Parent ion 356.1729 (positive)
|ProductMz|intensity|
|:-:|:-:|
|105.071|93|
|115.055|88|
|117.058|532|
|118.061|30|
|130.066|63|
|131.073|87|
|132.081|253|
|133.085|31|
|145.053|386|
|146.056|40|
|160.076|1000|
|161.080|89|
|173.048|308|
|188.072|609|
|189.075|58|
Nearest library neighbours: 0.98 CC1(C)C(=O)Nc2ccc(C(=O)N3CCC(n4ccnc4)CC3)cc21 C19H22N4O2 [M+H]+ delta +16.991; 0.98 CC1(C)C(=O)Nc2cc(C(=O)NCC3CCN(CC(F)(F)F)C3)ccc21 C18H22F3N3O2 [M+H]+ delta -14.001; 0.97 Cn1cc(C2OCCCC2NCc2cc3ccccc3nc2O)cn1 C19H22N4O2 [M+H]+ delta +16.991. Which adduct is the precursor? [M+H]+. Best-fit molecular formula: C18H21N5O3. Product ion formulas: 188.072 C11H10NO2+, 160.076 C10H10NO+, 117.058 C8H7N+. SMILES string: CC1(C)C(=O)Nc2ccc(C(=O)N3CCCCC3c3nc(=O)[nH][nH]3)cc21. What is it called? 3,3-dimethyl-5-[2-(5-oxo-2,5-dihydro-1H-1,2,4-triazol-3-yl)piperidine-1-carbonyl]-2,3-dihydro-1H-indol-2-one. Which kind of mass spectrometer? Bruker timsTOF Pro 2. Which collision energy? 60 eV. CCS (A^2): 189.3.
